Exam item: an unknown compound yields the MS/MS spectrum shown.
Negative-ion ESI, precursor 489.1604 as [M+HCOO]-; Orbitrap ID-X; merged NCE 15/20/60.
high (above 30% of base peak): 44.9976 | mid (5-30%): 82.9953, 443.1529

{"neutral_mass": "444.1620", "precursor_ion": "C26H25N4O4S-", "formula": "C25H24N4O2S", "rdbe": "16", "groups": "amide; lactam; benzene ring; thiophene; imidazole", "smiles": "CCC(NC(=O)c1ccc2c(c1)nc1n2CCN(Cc2ccccc2)C1=O)c1cccs1"}
